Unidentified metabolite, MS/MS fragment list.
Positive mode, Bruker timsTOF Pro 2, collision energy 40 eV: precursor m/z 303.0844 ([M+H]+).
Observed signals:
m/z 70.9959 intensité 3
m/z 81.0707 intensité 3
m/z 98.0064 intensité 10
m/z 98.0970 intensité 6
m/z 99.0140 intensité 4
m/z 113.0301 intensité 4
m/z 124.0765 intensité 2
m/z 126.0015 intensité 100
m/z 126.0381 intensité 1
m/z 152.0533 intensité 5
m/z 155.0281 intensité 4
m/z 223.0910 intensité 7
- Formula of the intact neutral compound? C12H18N2O3S2
- Annotated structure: Cc1ncsc1C(=O)N1CCCCC(S(C)(=O)=O)C1
